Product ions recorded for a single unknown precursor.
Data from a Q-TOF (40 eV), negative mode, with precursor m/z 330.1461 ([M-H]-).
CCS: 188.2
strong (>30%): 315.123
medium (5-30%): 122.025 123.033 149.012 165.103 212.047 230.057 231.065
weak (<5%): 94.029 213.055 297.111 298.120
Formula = C17H21N3O4
Smiles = COc1ccc(O)c(NC(=O)c2cnn(C3CCOCC3)c2C)c1
Name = N-(2-hydroxy-5-methoxyphenyl)-5-methyl-1-(oxan-4-yl)-1H-pyrazole-4-carboxamide
